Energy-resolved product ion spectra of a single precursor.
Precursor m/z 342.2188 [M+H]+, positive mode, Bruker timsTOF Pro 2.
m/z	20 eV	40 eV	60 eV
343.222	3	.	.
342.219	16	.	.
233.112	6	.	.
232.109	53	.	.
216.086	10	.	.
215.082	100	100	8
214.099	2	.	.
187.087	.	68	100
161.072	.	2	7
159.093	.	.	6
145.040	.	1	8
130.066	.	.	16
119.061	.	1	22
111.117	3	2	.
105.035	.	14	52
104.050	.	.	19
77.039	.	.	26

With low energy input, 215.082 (C12H11N2O2+) is the prominent product ion; with high energy input, 187.087 (C11H11N2O+) is.
Molecular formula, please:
C20H27N3O2
Proposed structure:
CC1CCC(C)(NC(=O)CCCc2nnc(-c3ccccc3)o2)CC1
